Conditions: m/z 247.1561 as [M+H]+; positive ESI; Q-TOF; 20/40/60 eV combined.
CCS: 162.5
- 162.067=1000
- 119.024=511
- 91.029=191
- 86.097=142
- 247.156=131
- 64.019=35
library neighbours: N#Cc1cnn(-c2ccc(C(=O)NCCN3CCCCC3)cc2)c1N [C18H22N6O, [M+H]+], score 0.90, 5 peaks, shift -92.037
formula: C13H18N4O
precursor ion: C13H19N4O+
fragments: 162.067 C8H8N3O+, 119.024 C6H3N2O+, 91.029 C5H3N2+
groups: amide; tertiary amine; nitrile
name: 4-cyano-N-{2-[cyclopropyl(ethyl)amino]ethyl}-1H-pyrrole-2-carboxamide
smiles: CCN(CCNC(=O)c1cc(C#N)c[nH]1)C1CC1
